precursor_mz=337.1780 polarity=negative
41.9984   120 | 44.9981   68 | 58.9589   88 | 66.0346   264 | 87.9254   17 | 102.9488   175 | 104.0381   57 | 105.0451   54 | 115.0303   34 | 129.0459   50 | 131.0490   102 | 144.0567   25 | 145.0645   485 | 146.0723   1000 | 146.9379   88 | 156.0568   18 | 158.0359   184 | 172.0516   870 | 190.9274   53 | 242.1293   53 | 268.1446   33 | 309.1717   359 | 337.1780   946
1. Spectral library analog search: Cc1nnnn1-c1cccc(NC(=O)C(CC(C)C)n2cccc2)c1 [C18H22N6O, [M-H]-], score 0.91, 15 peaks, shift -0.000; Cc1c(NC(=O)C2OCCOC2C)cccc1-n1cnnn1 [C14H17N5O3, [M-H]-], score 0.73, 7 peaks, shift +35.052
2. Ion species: [M-H]-
3. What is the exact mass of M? 338.1855
4. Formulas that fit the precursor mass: C18H22N6O (-0.7 ppm), C17H32ClFOS (+1.9 ppm), C16H32FO2PS (+2.4 ppm), C13H22F4N6 (+3.2 ppm); 19 CHNOPSFCl formulas within 5 ppm
5. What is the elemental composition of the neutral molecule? C18H22N6O
6. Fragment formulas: 172.0516 C9H6N3O-, 146.0723 C8H8N3-, 145.0645 C8H7N3-, 131.0490 C7H5N3-, 129.0459 C8H5N2-, 115.0303 C7H3N2-, 104.0381 C6H4N2-, 66.0346 C4H4N-
7. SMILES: N#Cc1ccnc(OCC2CCCN(Cc3nnc4n3CCC4)C2)c1
8. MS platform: Orbitrap ID-X, MSn scans merged into one pseudo-MS2
9. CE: stepped or merged NCE 20/30/40/60
